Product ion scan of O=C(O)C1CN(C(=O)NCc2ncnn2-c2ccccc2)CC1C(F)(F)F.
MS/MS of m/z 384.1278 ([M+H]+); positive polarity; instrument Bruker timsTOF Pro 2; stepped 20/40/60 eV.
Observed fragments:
201.0780 100, 158.0719 89, 131.0610 27, 384.1285 15 [C16H17F3N5O3+], 184.0586 9 [C6H9F3NO2+], 138.0532 5 [C5H7F3N+], 166.0482 5 [C6H7F3NO+], 104.0500 4
CCS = 185.8
